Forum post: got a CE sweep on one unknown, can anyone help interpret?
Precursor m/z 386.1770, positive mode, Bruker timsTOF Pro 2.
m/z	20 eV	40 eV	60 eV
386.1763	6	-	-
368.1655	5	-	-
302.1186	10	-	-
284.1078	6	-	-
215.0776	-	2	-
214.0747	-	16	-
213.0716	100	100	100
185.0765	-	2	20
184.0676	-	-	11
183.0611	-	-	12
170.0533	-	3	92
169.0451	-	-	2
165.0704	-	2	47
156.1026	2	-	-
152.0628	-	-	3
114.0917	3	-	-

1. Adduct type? [M+H]+
2. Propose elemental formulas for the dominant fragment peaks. 213.0716 C14H10FO+, 185.0765 C13H10F+, 184.0676 C13H9F+, 183.0611 C13H8F+, 170.0533 C12H7F+, 165.0704 C13H9+
3. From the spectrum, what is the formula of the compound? C22H24FNO4
4. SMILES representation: Cc1ccc(-c2ccc(C(=O)N(CCC(=O)O)C3CCOCC3)c(F)c2)cc1
